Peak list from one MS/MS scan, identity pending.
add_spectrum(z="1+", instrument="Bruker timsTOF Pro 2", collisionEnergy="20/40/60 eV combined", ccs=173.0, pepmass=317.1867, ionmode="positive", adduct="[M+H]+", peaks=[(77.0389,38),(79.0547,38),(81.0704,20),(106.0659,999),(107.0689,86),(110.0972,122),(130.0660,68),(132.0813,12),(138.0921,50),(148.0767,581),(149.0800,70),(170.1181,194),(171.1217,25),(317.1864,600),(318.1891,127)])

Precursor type [M+H]+; M(neutral) = 317.1867 - 1.0073 = 316.1794 Da.
10 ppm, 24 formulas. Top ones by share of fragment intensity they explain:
C11H24N8OS +0.1 ppm, 78%
C18H24N2O3 +2.3 ppm, 87%
C12H25N6O2P +5.6 ppm, 85%
C11H21FN8O2 +7.2 ppm, 85%
Fragment-based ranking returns C18H24N2O3; error = +2.3 ppm, RDBE = 8.
Product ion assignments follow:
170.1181 C9H16NO2+, loss of C9H9NO
148.0767 C9H10NO+, loss of C9H15NO2
130.0660 C9H8N+, loss of C9H17NO3
110.0972 C7H12N+, loss of C11H13NO3
106.0659 C7H8N+, loss of C11H17NO3
Give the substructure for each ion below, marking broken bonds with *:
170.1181 *N1CC2CCCC2(C(=O)OC)C1
148.0767 *Cc1ccccc1NC(C)=O
110.0972 *N1CC2CCCC2(*)C1
106.0659 *Cc1ccccc1N*
Final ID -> COC(=O)C12CCCC1CN(Cc1ccccc1NC(C)=O)C2 | C18H24N2O3
